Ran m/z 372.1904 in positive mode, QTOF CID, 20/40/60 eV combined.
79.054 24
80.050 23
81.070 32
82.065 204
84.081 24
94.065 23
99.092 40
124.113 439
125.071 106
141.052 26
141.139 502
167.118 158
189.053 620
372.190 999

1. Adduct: [M+H]+
2. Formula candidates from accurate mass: C10H23F2N9O4 (-2.6 ppm), C18H24F3N3O2 (+2.9 ppm), C16H29N5OS2 (+4.8 ppm), C15H33NO5S2 (+8.4 ppm), C17H30N3O2PS (+9.4 ppm); 60 CHNOPSFCl formulas within 10 ppm
3. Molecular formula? C18H24F3N3O2
4. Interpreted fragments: 189.053 C9H8F3O+; 141.139 C8H17N2+; 124.113 C8H14N+
5. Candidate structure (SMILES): COc1ccc(CNC(=O)NC2CC(C)N(C3CC3)C2)c(C(F)(F)F)c1
6. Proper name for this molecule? 3-(1-cyclopropyl-5-methylpyrrolidin-3-yl)-1-{[4-methoxy-2-(trifluoromethyl)phenyl]methyl}urea
